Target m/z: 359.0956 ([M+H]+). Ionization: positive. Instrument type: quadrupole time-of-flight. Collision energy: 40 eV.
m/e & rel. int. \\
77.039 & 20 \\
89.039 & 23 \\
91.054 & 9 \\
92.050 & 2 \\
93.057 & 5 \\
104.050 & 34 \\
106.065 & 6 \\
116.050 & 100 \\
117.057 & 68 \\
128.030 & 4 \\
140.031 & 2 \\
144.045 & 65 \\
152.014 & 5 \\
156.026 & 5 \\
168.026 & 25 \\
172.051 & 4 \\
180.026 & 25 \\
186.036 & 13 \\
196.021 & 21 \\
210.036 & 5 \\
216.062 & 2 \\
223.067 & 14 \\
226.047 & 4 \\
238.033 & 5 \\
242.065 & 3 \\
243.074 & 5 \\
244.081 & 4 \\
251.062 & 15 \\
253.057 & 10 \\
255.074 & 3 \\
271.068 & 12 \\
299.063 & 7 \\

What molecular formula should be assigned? C17H12F2N4O3
Structure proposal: COC(=O)c1cc(NC(=O)c2cn(-c3ccccc3)nn2)c(F)cc1F
